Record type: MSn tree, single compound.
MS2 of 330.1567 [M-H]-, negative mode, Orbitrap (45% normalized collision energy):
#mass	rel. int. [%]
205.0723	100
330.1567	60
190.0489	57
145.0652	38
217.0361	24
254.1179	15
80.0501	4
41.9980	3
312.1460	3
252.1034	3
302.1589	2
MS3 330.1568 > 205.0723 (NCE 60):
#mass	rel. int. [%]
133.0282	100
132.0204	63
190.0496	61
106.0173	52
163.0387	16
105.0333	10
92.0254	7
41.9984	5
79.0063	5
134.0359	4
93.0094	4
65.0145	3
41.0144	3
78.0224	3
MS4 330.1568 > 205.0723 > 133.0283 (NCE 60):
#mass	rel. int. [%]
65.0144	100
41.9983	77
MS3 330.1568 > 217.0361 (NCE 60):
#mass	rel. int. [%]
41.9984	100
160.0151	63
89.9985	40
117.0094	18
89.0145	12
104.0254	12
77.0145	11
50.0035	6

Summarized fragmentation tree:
C16H20N5O3- -(C7H11NO)-> C9H9N4O2-
C16H20N5O3- -(C7H15N)-> C9H5N4O3-
FORMULA	C16H21N5O3
SMILES	Cn1c(=O)c2cc(NC(=O)CCC3CCNC3)cnc2n(C)c1=O
